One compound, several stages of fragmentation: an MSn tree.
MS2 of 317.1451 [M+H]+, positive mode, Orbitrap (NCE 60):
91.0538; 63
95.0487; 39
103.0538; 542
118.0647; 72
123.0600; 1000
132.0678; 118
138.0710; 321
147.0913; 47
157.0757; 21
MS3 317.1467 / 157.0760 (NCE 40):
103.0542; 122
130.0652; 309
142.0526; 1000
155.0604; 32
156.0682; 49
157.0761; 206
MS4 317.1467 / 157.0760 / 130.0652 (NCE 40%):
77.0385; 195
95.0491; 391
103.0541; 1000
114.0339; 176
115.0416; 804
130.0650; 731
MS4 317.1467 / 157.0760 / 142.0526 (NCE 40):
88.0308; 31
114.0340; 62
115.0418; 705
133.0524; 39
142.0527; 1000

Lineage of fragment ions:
C18H19F2N2O+, minus C8H10F2O gives C10H9N2+, minus CHN gives C9H8N+
C18H19F2N2O+, minus C8H10F2O gives C10H9N2+, minus CH3 gives C9H6N2+
{"formula": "C18H18F2N2O", "smiles": "c1(F)c(NC(=O)C(C)c2ccccc2F)ccc2c1CCNC2"}
